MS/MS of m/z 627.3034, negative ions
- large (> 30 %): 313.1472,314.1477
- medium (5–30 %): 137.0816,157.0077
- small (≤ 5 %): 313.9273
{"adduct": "[2M-H]-", "neutral_mass": "314.1543", "formula": "C17H19FN4O", "fragments": "313.1472 C17H18FN4O-; 157.0077 C10H2FO-; 137.0816 C6H9N4-", "smiles": "Fc1ccc(C2CCC2C(=O)N2CCC(c3nnc[nH]3)C2)cc1", "instrument": "Bruker timsTOF Pro 2", "collision_energy": "40 eV", "ccs": "247.8"}
